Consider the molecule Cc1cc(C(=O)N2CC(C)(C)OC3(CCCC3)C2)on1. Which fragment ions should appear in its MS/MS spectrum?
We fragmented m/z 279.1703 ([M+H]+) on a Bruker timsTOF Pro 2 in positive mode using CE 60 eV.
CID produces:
s (above 30% of base peak) at m/z 77.039 [C6H5+],79.055 [C6H7+],81.071 [C6H9+],82.030 [C4H4NO+],110.024 [C5H4NO2+].
m (5-30%) at m/z 84.045 [C4H6NO+],91.055 [C7H7+].
w (below 5%) at m/z 94.066 [C6H8N+],108.082 [C7H10N+],109.041 [C5H5N2O+],122.097 [C8H12N+].
